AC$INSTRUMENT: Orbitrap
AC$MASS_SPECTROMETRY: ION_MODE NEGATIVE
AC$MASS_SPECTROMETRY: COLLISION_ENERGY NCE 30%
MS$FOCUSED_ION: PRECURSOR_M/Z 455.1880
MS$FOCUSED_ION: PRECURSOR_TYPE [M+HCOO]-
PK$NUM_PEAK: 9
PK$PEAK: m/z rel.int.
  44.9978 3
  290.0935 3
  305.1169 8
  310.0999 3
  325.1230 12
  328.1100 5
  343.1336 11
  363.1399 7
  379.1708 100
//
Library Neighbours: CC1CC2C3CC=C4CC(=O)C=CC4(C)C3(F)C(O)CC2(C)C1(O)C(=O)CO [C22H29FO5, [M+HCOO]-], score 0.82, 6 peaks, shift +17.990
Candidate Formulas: C25H27FO4 (+1.1 ppm), C22H28F2O5 (-1.7 ppm), C15H28F2N6O3S (-3.3 ppm); 56 CHNOPSFCl formulas within 5 ppm
Formula: C22H28F2O5
Class: Hydroxysteroids
Smiles: CC1CC2C3CC(F)C4=CC(=O)C=CC4(C)C3(F)C(O)CC2(C)C1(O)C(=O)CO
